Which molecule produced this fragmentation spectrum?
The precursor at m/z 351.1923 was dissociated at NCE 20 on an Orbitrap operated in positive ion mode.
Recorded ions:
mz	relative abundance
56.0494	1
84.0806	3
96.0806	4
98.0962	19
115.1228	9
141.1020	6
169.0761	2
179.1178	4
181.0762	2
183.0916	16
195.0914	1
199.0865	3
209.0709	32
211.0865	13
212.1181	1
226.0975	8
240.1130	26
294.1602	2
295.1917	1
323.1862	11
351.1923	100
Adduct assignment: [M+H]+. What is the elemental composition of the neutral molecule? C19H22N6O. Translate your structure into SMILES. Cc1c(C(=O)N2CCC(C)(CN)C2)nnn1-c1ccc2ncccc2c1.
